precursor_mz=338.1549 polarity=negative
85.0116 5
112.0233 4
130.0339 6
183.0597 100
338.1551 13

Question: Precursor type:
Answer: [M-H]-
Question: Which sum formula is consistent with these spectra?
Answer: C16H25N3O3S
Question: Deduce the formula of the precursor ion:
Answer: C16H24N3O3S-
Question: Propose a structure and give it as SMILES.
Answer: C(NC(=O)Nc1cc(C(=O)NCC)sc1C)C1(CCOC)CC1
Question: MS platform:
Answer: Bruker timsTOF Pro 2
Question: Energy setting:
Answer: stepped 20/40/60 eV
Question: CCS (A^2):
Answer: 190.0
